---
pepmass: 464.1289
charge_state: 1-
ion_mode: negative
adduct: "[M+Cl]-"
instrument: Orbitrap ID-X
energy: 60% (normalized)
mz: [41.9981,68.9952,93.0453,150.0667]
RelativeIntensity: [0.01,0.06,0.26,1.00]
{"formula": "C24H20FN5O2", "precursor_ion": "C24H20ClFN5O2-", "groups": "amide, benzene ring, pyridine, pyrazole, aryl fluoride", "smiles": "O=C(Cc1cn(-c2ccccc2)nc1-c1ccc(F)cc1)NCC(=O)Nc1cccnc1"}
